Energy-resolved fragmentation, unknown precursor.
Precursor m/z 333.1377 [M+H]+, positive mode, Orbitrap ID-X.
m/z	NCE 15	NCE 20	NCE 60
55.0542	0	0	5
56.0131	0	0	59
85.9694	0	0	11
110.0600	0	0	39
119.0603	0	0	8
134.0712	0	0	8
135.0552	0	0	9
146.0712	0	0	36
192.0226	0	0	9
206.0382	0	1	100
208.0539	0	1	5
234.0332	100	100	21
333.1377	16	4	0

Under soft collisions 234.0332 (C10H8N3O2S+) leads; under hard collisions 206.0382 (C9H8N3OS+) leads.
fragments	234.0332 C10H8N3O2S+; 206.0382 C9H8N3OS+; 110.0600 C6H8NO+; 85.9694 C2NOS+; 56.0131 C2H2NO+
formula	C16H20N4O2S
smiles	Cc1cccn2c(=O)nc(SCC(=O)NC3CCCCC3)nc12
